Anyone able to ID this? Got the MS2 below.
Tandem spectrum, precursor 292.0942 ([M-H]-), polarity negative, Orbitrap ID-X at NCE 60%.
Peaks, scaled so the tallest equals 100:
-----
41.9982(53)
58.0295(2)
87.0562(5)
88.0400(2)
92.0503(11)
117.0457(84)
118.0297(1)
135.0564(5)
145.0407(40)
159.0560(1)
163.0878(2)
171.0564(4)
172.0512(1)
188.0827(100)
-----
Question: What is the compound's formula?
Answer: C13H15N3O5
Question: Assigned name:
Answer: 3-[[1-(2-carbamoylanilino)-1-oxopropan-2-yl]amino]-3-oxopropanoic acid
Question: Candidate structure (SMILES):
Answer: CC(NC(=O)CC(=O)O)C(=O)Nc1ccccc1C(N)=O
Question: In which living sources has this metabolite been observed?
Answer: Penicillium chrysogenum
